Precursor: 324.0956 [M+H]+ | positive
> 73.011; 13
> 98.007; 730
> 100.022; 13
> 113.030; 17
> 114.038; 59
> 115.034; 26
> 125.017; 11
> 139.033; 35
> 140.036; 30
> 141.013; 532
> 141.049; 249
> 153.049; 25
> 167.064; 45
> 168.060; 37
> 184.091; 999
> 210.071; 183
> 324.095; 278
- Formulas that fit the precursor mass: C10H10FN9O3 (-2.3 ppm), C13H17N5OS2 (+2.7 ppm), C15H15F2N3OS (-6.4 ppm), C14H18N3O2PS (+8.0 ppm); 67 CHNOPSFCl formulas within 10 ppm
- Neutral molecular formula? C13H17N5OS2
- Molecule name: 4-(4-methyl-1,3-thiazol-2-yl)-N-[(1,3-thiazol-2-yl)methyl]piperazine-1-carboxamide
- Report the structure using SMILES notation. Cc1csc(N2CCN(C(=O)NCc3nccs3)CC2)n1
- MS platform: Bruker timsTOF Pro 2
- Which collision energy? 20/40/60 eV combined
- CCS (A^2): 163.1
